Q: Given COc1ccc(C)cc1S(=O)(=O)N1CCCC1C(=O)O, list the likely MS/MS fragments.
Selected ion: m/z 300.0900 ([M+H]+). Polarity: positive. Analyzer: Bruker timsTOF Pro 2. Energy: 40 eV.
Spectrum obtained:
MAJOR, >30%: 91.0544 [C7H7+]
MODERATE, 5-30%: 70.0656 [C4H8N+]; 77.0388 [C6H5+]; 93.0701 [C7H9+]; 109.0649 [C7H9O+]; 137.0600; 185.0270 [C8H9O3S+]
MINOR, <5%: 103.0549 [C8H7+]; 106.0408 [C7H6O+]; 121.0642 [C8H9O+]
